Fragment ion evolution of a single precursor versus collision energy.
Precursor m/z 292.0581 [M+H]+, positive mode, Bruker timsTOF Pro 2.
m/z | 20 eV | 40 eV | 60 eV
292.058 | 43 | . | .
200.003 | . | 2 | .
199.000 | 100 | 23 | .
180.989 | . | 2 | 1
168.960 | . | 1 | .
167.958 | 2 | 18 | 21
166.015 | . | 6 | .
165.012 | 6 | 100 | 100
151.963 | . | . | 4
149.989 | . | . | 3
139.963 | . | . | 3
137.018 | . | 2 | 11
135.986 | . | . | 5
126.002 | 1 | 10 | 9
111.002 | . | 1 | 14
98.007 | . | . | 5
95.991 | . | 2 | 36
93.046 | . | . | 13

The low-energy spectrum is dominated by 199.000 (C7H7N2OS2+), the high-energy spectrum by 165.012 (C7H5N2OS+).
{"formula": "C13H13N3OS2", "smiles": "Cn1c(SC2CCC(C#N)C2)nc2ccsc2c1=O"}
